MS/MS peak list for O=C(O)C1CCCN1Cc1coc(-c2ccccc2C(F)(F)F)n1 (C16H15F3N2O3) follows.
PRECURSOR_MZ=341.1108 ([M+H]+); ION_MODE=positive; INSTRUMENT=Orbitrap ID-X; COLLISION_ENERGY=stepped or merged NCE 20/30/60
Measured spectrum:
171.0416:100 226.0477:43[C11H7F3NO+] 295.1056:36[C15H14F3N2O+] 151.0354:21 341.1111:14[C16H16F3N2O3+] 198.0527:12[C10H7F3N+] 169.0461:5 102.0464:2
